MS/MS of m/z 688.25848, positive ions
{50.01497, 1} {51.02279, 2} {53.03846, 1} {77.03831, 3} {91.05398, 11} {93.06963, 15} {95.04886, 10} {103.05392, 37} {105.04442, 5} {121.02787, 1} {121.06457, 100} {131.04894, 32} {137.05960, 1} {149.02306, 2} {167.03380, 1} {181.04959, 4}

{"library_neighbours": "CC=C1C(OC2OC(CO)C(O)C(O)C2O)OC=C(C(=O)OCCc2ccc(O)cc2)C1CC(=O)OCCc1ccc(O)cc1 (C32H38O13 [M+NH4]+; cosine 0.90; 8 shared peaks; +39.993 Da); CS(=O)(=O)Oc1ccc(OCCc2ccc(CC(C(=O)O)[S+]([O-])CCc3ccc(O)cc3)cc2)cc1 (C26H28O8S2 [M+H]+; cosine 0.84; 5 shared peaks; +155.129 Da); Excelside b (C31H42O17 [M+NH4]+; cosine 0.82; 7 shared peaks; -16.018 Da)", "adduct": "[M+NH4]+", "formula": "C34H38O14", "diagnostic_ions": "91.05398 = benzyl/tropylium; 77.03831 = phenyl", "smiles": "COC(=O)C1=COC(OC2OC(CO)C(O)C(O)C2O)C(=CCOC(=O)C=Cc2ccccc2)C1CC(=O)OCCc1ccc(O)cc1", "instrument": "Orbitrap ID-X", "collision_energy": "NCE 60%"}
